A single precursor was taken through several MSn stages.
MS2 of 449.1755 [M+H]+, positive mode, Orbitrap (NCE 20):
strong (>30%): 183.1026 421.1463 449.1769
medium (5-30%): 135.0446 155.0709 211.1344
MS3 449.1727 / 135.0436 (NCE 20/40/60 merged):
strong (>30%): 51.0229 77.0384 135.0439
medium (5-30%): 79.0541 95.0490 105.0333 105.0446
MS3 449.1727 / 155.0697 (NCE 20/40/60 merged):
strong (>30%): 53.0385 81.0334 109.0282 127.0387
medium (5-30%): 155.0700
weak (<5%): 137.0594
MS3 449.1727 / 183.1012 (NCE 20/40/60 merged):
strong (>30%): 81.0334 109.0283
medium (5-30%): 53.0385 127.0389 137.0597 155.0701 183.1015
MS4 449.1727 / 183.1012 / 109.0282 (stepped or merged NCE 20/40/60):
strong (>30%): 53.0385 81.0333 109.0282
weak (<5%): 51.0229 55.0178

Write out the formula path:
C22H29N2O6S+, minus C12H14N2O3S gives C10H15O3+
Question: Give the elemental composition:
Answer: C22H28N2O6S
Question: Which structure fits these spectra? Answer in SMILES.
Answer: CCOc1cc(C(=O)Nc2ccc(N3CCCS3(=O)=O)cc2)cc(OCC)c1OCC
